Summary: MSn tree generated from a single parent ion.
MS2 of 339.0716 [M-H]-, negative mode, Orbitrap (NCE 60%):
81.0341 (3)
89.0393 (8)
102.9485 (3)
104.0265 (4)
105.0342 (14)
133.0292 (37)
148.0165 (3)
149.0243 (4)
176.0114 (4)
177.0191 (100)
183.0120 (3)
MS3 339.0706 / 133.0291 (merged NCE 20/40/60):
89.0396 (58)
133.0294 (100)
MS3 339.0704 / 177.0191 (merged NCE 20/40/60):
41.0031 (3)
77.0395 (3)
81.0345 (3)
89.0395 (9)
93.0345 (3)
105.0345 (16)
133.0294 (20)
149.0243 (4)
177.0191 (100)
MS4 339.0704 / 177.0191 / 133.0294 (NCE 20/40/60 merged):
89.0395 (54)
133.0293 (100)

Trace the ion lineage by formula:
C15H15O9-, minus C7H10O7 gives C8H5O2-
C15H15O9-, minus C6H10O5 gives C9H5O4-, minus CO2 gives C8H5O2-
Molecular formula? C15H16O9. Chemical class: Phenylpropanoids and polyketides > Coumarins and derivatives > Coumarin glycosides. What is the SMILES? c12cc(O)c(OC3OC(CO)C(O)C(O)C3O)cc1ccc(=O)o2. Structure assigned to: Esculin. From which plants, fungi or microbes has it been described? Fraxinus ornus, Fraxinus longicuspis, Taraxacum officinale and others.
